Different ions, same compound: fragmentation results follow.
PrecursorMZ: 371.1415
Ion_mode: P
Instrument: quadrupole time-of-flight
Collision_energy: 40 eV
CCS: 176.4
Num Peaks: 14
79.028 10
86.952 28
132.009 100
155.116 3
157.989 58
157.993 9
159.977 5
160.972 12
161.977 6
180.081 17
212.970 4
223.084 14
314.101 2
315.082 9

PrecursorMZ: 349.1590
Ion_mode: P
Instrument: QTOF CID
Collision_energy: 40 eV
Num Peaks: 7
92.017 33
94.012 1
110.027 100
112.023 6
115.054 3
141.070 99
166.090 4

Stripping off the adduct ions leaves 348.1523 from 371.1415 as [M+Na]+, 348.1517 from 349.1590 as [M+H]+.
formula: C18H24N2O3S
fragments: from the [M+H]+ precursor, 166.090 C6H16NO2S+, 141.070 C11H9+, 110.027 C2H8NO2S+, 92.017 C2H6NOS+
smiles: CC(C)(C)S(=O)(=O)CCNC(=O)NCc1ccc2ccccc2c1
